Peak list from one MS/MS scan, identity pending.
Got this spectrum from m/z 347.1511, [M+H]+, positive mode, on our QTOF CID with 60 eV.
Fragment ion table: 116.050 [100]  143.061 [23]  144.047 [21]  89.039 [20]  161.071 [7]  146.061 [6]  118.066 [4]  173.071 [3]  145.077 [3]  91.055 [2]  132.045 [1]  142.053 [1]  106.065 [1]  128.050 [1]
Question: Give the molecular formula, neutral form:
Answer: C20H18N4O2
Question: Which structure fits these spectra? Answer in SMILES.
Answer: Cc1cccc2c(=O)n(CC(=O)N(C)Cc3cccc(C#N)c3)cnc12
